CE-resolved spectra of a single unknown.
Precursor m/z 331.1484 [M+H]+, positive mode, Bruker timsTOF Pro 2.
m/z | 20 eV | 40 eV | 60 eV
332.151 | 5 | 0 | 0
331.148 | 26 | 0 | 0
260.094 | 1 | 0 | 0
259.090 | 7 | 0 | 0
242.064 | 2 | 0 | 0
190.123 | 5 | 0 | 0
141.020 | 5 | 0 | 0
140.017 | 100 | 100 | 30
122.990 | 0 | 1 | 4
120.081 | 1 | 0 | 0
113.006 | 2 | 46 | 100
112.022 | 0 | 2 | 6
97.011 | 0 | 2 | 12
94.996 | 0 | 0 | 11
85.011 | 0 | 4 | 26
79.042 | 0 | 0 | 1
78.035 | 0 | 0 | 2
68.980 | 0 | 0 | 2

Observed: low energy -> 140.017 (C6H6NOS+) base peak; high energy -> 113.006 (C5H5OS+) base peak.
FRAGMENTS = 140.017 C6H6NOS+, 113.006 C5H5OS+, 97.011 C5H5S+, 94.996 C5H3S+, 85.011 C4H5S+
FORMULA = C18H22N2O2S
SMILES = CC1(C)COC(c2ccccc2)CN1Cc1cc(C(N)=O)cs1
